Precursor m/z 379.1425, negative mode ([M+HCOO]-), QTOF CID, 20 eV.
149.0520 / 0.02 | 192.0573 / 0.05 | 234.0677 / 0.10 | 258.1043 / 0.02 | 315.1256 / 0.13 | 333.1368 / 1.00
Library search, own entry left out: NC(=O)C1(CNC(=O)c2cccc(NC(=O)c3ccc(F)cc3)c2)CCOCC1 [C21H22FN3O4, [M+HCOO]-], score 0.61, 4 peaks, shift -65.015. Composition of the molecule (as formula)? C16H19FN4O3. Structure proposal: CNC(=O)CC1CN(c2nc(Cc3ccc(F)cc3)no2)CC1O.
